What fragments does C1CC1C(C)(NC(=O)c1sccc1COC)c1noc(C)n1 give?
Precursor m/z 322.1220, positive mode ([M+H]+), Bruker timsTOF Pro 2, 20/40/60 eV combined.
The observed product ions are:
- BIG PEAKS, 30-100%: 109.0764 [C6H9N2+]; 140.0169 [C6H6NOS+]; 151.0871 [C8H11N2O+]
- MID-SIZE PEAKS, 5-30%: 82.0656 [C5H8N+]; 85.0110 [C4H5S+]; 92.0499 [C6H6N+]; 112.0219 [C5H6NS+]; 125.0059 [C6H5OS+]; 155.0165 [C7H7O2S+]; 165.0120; 172.0430 [C7H10NO2S+]; 290.0963 [C14H16N3O2S+]
- SMALL PEAKS, 0-5%: 80.0500 [C5H6N+]; 81.0479; 96.0446 [C5H6NO+]; 97.0111 [C5H5S+]; 122.0062 [C6H4NS+]; 138.0011 [C6H4NOS+]; 206.0640 [C11H12NOS+]; 248.0857 [C12H14N3OS+]
Collision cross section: 171.0
